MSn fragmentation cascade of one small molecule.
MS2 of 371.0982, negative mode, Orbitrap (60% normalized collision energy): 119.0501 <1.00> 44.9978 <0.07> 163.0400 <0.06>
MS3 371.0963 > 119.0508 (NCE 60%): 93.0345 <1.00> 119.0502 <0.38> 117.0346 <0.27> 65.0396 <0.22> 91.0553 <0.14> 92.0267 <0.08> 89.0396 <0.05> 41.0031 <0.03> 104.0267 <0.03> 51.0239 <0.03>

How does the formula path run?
C16H19O10- -(C8H12O9)-> C8H7O-
{"adduct": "[M+HCOO]-", "formula": "C15H18O8", "name": "4-O-beta-D-glucosyl-4-coumaric acid", "smiles": "O=C(O)C=Cc1ccc(OC2OC(CO)C(O)C(O)C2O)cc1"}
